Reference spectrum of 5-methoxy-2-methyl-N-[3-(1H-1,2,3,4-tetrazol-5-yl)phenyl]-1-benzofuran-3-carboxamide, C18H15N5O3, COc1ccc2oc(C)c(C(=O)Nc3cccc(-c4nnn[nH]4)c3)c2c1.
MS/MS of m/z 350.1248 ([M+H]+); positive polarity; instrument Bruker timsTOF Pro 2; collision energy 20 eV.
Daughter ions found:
(189.0552 1000) = C11H9O3+ / (322.1194 510) / (163.0759 171) = C10H11O2+ / (350.1254 87) = C18H16N5O3+ / (160.0510 44) / (135.0807 22) = C9H11O+ / (148.0524 21)
Ion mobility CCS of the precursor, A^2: 188.5
